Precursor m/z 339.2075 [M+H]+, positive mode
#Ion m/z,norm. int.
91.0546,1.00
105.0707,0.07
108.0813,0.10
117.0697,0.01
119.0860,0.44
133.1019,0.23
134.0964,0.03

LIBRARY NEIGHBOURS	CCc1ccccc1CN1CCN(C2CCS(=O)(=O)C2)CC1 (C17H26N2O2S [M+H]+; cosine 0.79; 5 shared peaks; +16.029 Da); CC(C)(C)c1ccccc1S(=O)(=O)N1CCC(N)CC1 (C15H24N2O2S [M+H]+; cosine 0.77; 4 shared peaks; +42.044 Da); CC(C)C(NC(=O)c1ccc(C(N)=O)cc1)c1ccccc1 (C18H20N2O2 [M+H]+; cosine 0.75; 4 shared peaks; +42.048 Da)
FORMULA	C21H26N2O2
FRAGMENTS	134.0964 C9H12N+; 133.1019 C10H13+; 119.0860 C9H11+; 108.0813 C7H10N+; 105.0707 C8H9+; 91.0546 C7H7+
DIAGNOSTIC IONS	91.0546 = benzyl/tropylium
RDBE	10
SMILES	C(=O)(NCc1ccccc1)C(C)NC(=O)CCc1ccc(CC)cc1
INSTRUMENT	Bruker timsTOF Pro 2
COLLISION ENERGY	40 eV
CCS	184.5
